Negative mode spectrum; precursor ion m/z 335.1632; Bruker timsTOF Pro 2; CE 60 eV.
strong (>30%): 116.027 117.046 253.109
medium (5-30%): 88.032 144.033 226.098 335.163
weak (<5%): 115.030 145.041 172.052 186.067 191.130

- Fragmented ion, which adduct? [M-H]-
- Neutral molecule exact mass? 336.1699
- Report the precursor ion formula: C18H19N6O-
- Assigned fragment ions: 226.098 C13H12N3O-; 191.130 C10H15N4-; 186.067 C10H8N3O-; 145.041 C8H5N2O-; 117.046 C7H5N2-
- Calculated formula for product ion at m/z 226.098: C13H12N3O-
- Proposed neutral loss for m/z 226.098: C5H7N3
- Candidate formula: C18H20N6O
- Determine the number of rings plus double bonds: 12
- Groups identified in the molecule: amide; benzene ring; piperidine; pyrazole
- Compound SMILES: C1CC(c2nnc3n2CCC3)CCN1C(=O)c1n[nH]c2ccccc12
- Identify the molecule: 3-(4-{5H,6H,7H-pyrrolo[2,1-c][1,2,4]triazol-3-yl}piperidine-1-carbonyl)-1H-indazole
